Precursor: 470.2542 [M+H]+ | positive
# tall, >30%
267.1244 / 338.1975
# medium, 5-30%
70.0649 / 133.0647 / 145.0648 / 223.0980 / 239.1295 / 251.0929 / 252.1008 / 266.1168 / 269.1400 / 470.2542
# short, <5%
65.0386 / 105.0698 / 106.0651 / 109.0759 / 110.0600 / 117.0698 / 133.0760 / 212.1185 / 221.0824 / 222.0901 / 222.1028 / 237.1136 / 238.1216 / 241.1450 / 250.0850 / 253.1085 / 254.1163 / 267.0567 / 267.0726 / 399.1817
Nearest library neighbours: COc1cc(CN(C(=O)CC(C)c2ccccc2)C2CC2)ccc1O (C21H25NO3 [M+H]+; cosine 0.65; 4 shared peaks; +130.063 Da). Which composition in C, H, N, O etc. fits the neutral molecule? C28H31N5O2. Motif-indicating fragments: 70.0649 = pyrrolinium (proline/pyrrolidine immonium). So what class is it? Pyrrolopyrimidines. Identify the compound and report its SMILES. CC1(C)C(=O)N(C2CCc3c(O)cccc32)c2nc(Nc3cccc(CN4CCCC4)c3)ncc21. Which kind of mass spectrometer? Orbitrap ID-X, MSn scans merged into one pseudo-MS2. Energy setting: NCE 20/30/40/60 merged.
